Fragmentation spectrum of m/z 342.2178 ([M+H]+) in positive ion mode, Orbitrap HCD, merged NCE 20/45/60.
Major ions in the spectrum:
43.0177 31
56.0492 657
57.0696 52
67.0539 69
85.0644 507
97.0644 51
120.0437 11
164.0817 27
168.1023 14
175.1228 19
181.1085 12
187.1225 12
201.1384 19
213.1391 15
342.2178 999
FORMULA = C20H27N3O2
PRECURSOR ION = C20H28N3O2+
SMILES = CC(C)(C)c1nc2ccccc2n1C1CN(C(=O)C2CCCCO2)C1
